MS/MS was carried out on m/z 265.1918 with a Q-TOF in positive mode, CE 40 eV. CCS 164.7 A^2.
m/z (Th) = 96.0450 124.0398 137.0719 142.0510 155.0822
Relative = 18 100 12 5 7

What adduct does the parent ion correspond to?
[M+H]+
Based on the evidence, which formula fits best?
C15H24N2O2
Suggested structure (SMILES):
CCc1nc(C(=O)N(C)C2CCC(CC)CC2)co1
What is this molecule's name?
2-ethyl-N-(4-ethylcyclohexyl)-N-methyl-1,3-oxazole-4-carboxamide
